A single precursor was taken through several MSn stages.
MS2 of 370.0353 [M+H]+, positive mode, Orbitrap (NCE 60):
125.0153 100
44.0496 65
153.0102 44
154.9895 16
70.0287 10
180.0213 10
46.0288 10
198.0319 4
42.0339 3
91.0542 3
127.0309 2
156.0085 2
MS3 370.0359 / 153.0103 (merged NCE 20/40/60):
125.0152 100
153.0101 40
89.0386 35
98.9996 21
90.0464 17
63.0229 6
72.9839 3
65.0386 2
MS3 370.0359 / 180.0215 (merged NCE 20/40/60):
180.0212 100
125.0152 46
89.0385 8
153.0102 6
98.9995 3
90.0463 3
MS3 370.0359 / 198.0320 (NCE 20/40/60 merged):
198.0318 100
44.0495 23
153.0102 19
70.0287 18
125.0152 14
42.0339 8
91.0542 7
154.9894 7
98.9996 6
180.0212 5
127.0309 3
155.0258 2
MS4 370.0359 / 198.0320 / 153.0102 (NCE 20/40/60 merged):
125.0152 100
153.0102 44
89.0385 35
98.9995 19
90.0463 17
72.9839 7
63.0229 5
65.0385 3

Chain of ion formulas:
C15H14Cl2N3O4+, minus C7H8ClN3O3 gives C8H6ClO+
C15H14Cl2N3O4+, minus C6H7ClN2O3 gives C9H7ClNO+
C15H14Cl2N3O4+, minus C6H5ClN2O2 gives C9H9ClNO2+, minus CH3NO gives C8H6ClO+
{"formula": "C15H13Cl2N3O4", "smiles": "NCCOc1ccc(Cl)cc1C(=O)Nc1ccc([N+](=O)[O-])cc1Cl"}
